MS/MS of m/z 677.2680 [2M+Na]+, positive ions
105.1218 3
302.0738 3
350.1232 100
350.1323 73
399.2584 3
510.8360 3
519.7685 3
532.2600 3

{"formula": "C18H18FN3O2", "instrument": "Bruker timsTOF Pro 2", "collision_energy": "40 eV", "ccs": "241.0"}
